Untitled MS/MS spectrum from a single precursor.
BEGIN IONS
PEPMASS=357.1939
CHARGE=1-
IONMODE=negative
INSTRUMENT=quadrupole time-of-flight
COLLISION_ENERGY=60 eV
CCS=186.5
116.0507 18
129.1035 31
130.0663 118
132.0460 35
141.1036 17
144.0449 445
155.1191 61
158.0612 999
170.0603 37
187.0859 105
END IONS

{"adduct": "[M-H]-", "formula": "C19H26N4O3", "smiles": "CC(C)CC(NC(=O)CN)C(=O)N1CCC2(C1)C(=O)Nc1ccccc12", "name": "2-amino-N-[(2S)-4-methyl-1-oxo-1-{2-oxo-1,2-dihydrospiro[indole-3,3'-pyrrolidin]-1'-yl}pentan-2-yl]acetamide"}
